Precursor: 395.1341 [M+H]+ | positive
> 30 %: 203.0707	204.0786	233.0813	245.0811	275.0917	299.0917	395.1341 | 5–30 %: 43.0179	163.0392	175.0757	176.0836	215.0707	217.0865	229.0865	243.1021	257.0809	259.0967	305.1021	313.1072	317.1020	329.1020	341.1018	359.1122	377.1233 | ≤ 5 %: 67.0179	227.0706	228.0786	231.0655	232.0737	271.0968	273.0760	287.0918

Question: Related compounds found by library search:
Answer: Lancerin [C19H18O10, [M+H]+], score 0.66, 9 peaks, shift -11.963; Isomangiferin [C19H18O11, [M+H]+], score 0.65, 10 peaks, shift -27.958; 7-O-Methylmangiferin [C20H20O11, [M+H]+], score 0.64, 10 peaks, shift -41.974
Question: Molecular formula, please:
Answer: C19H22O9
Question: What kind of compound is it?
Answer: Organooxygen compounds / Carbohydrates and carbohydrate conjugates
Question: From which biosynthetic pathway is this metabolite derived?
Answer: Polyketides > Chromanes > Chromones
Question: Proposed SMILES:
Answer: CC(=O)Cc1cc(=O)c2c(C)cc(O)c(C3OC(CO)C(O)C(O)C3O)c2o1
Question: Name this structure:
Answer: Aloeresin B
Question: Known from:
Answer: Aloe vera, Aloe ferox, Aloe arborescens and others
Question: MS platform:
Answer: Orbitrap ID-X
Question: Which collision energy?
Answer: stepped or merged NCE 20/30/60
